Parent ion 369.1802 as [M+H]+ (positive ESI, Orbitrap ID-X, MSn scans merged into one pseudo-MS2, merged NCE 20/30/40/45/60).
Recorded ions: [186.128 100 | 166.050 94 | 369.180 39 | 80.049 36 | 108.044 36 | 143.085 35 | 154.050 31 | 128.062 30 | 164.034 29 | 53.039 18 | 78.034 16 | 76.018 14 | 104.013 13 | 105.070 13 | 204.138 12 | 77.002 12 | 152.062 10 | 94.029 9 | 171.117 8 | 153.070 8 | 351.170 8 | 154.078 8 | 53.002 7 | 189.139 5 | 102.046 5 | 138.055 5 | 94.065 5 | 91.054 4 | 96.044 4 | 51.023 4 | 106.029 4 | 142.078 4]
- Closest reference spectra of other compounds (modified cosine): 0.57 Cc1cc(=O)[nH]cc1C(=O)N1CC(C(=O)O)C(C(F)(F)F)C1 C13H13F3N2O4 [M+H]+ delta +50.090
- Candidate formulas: C21H24N2O4 (-1.9 ppm), C11H26Cl2N10 (+2.8 ppm), C14H29FN4O2S2 (+3.6 ppm), C15H30Cl2N4O2 (-4.5 ppm); 34 CHNOPSFCl formulas within 5 ppm
- Empirical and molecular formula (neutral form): C21H24N2O4
- Identify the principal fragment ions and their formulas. 186.128 C13H16N+; 166.050 C8H8NO3+; 80.049 C5H6N+
- Groups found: ester, amide, alcohol, methoxy, benzene ring, pyridine, piperidine
- Structure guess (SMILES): COC(=O)c1cncc(C(=O)N2CCC(C(O)c3ccccc3C)CC2)c1
